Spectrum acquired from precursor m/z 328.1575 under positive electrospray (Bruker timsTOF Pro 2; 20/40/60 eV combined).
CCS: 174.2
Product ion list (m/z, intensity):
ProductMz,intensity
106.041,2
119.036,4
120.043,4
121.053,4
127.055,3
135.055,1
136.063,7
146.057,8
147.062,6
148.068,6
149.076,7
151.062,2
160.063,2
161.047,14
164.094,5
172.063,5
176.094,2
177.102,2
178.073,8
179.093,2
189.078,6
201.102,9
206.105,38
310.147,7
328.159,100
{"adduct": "[M+H]+", "neutral_losses": "H2O (water) to 310.147", "formula": "C17H18FN5O", "smiles": "CCn1cnc2c(N3CC(O)CC3c3cccc(F)c3)ncnc21"}
